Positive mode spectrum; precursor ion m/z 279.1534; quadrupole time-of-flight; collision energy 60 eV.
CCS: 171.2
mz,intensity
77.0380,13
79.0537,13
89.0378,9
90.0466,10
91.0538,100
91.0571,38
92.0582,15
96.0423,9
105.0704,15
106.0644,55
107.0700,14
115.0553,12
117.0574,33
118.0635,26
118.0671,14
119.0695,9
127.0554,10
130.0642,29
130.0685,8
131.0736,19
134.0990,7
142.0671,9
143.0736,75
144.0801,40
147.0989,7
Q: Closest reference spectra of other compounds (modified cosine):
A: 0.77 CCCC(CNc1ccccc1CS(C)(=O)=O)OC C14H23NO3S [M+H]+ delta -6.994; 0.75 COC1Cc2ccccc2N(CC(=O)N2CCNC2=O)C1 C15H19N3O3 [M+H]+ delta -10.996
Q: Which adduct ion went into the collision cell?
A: [M+H]+
Q: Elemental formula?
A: C15H22N2OS
Q: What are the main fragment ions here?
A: 143.0736 C10H9N+; 106.0644 C7H8N+; 91.0538 C7H7+
Q: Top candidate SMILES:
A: CC(C)SCc1cccc(NC2CCN(C)C2=O)c1
Q: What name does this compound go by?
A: 1-methyl-3-({3-[(propan-2-ylsulfanyl)methyl]phenyl}amino)pyrrolidin-2-one
